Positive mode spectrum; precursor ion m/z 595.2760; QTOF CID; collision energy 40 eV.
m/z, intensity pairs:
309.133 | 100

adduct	[2M+Na]+
neutral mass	286.1430
formula	C15H18N4O2
fragments	309.133 C15H18N4NaO2+
